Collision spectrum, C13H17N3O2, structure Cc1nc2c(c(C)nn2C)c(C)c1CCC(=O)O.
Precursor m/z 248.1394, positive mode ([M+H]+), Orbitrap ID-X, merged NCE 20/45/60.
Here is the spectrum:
m/z | Abundance | annotation
----- | ----- | -----
248.1393 | 1.00 | C13H18N3O2+
189.1261 | 0.40 | C11H15N3+
188.1183 | 0.35 | C11H14N3+
174.1027 | 0.35 | C10H12N3+
146.0964 | 0.10 | 
175.1106 | 0.05 | 
131.0729 | 0.04 | 
133.0760 | 0.03 | 
230.1290 | 0.02 | C13H16N3O+
161.1073 | 0.02 | 
